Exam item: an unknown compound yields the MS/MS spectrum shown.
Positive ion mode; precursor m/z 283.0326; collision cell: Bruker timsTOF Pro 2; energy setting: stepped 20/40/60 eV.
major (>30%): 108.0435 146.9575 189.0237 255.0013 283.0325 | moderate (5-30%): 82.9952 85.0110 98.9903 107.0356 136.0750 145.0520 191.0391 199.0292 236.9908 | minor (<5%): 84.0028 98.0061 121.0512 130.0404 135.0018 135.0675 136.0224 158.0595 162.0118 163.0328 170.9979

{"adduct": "[M+H]+", "neutral_mass": "282.0245", "precursor_ion": "C10H11N4O2S2+", "fragments": "255.0013 C8H7N4O2S2+; 199.0292 C6H7N4O2S+; 146.9575 C4H3O2S2+; 107.0356 C4H3N4+; 82.9952 C4H3S+", "neutral_losses": "C2H4 (ethylene) to 255.0013", "formula": "C10H10N4O2S2", "rdbe": "8", "groups": "aniline nitrogen, nitrile, sulfonamide, thiophene, pyrazole", "smiles": "CCn1ncc(C#N)c1NS(=O)(=O)c1cccs1"}
